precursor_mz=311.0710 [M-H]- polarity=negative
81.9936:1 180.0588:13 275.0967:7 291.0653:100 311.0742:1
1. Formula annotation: C13H14ClFN4O2
2. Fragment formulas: 291.0653 C13H12ClN4O2-, 275.0967 C13H12FN4O2-, 180.0588 C10H11ClN-
3. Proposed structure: CC(C)(CNC(=O)c1nc(=O)[nH][nH]1)c1c(F)cccc1Cl
4. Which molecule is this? N-[2-(2-chloro-6-fluorophenyl)-2-methylpropyl]-5-oxo-2,5-dihydro-1H-1,2,4-triazole-3-carboxamide
5. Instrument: Bruker timsTOF Pro 2
6. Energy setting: 20 eV
7. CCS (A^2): 173.9
